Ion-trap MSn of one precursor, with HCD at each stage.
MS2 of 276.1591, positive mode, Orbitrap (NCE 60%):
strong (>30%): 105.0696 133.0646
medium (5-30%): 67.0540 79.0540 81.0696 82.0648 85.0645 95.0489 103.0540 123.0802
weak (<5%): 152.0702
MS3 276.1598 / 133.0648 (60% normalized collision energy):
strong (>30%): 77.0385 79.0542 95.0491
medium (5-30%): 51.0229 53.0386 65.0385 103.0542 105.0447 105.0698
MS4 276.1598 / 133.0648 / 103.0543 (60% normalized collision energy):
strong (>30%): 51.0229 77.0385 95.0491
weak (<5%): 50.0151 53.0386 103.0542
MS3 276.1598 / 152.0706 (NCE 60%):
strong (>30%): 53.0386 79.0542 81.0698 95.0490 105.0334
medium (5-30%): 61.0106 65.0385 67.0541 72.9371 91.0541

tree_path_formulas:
C16H22NO3+, minus C7H13NO2 gives C9H9O+, minus CH2O gives C8H7+
C16H22NO3+, minus C8H12O gives C8H10NO2+
Adduct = [M+H]+
Formula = C16H21NO3
Smiles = Cc1cccc(C(=O)N2CCC(CC(=O)O)CC2)c1C
